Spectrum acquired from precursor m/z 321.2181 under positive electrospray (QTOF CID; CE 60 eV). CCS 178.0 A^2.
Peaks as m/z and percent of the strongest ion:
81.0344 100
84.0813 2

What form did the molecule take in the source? [M+H]+
Calculate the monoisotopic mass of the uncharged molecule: 320.2100
Empirical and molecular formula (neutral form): C18H28N2O3
SMILES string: N(Cc1ccoc1)(C(=O)NCC1(OC)CCC1)C1CCCCC1
